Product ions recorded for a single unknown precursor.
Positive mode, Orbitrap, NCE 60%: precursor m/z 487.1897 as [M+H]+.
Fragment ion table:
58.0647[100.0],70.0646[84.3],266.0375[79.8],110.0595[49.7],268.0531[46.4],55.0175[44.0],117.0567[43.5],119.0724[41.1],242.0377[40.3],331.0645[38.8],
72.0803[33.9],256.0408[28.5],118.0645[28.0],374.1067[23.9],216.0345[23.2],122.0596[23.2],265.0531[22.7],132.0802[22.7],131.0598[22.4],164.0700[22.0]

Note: [M+H]+ assumed; M = 487.1897 - 1.0073 = 486.1824 Da.
Within 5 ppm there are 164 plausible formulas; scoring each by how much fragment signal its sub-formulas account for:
C19H29ClFN8O2P +0.1 ppm, 100%
C20H29Cl2FN8O -0.2 ppm, 95%
C17H26N8O9 +0.3 ppm, 92%
C18H25ClF2N10O2 +1.2 ppm, 92%
C26H26N6O2S -2.8 ppm, 100%
Equal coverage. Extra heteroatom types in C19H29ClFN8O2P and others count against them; C26H26N6O2S stands (-2.8 ppm, RDBE 17).
Breaking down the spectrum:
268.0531 C14H10N3OS+, loss of C12H17N3O
266.0375 C14H8N3OS+, loss of C12H19N3O
110.0595 C6H8NO+, loss of C20H19N5OS
70.0646 C4H8N+, loss of C22H19N5O2S
58.0647 C3H8N+, loss of C23H19N5O2S
Fragment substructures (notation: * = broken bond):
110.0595 *Nc1cccc(O*)c1
Assigned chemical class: Piperazines
Thus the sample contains Olmutinib (C26H26N6O2S), drawn as C=CC(=O)Nc1cccc(Oc2nc(Nc3ccc(N4CCN(C)CC4)cc3)nc3ccsc23)c1.
